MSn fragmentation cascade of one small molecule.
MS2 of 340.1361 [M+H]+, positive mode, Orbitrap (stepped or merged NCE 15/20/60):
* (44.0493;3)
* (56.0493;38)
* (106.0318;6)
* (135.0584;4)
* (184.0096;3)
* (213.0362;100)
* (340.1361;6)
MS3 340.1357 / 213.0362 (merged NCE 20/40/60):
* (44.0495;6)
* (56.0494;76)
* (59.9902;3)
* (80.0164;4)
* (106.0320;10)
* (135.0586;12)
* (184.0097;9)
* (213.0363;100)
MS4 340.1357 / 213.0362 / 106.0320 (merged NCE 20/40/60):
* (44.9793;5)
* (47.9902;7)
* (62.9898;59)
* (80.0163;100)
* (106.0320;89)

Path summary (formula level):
C12H26N3O4S2+, minus C7H13NO gives C5H13N2O3S2+, minus C2H5NO2S gives C3H8NOS+
FORMULA	C12H25N3O4S2
SMILES	CCC(C)(C)CNC(=O)N1CCS(=O)(=NS(C)(=O)=O)CC1
